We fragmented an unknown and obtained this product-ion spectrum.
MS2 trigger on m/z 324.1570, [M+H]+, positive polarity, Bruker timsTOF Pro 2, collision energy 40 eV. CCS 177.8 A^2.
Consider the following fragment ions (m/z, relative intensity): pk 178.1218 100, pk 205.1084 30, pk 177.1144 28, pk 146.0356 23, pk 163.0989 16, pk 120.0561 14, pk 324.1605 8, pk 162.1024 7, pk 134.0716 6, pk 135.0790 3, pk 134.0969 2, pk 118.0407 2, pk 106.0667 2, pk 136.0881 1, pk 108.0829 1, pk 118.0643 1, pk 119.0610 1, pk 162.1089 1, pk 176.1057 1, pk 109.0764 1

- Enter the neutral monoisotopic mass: 323.1495
- What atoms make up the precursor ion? C16H18N7O+
- Give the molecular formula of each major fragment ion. 205.1084 C10H13N4O+, 177.1144 C9H13N4+, 146.0356 C7H4N3O+
- Ion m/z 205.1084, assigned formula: C10H13N4O+
- The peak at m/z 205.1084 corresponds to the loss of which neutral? C6H5N3
- Deduce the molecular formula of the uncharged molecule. C16H17N7O
- how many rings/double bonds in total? 12
- Functional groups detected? amide; aniline nitrogen; imidazole; pyrimidine
- Candidate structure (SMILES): CN(C)c1cc2c(nn1)CCN(C(=O)c1cn3cccnc3n1)C2
